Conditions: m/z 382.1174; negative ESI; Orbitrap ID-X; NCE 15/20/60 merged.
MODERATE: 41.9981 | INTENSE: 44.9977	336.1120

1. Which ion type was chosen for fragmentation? [M+HCOO]-
2. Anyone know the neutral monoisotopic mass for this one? 337.1193
3. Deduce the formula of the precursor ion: C17H21ClN3O5-
4. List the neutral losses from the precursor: CH2O2 (formic acid from the adduct) to 336.1120
5. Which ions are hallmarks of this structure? 41.9981 = cyanate
6. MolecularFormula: C16H20ClN3O3
7. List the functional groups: amide, alcohol, urea, benzene ring, piperidine, aryl chloride
8. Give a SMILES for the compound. CC1CCN(C(=O)c2cc(N3CCNC3=O)ccc2Cl)CC1O
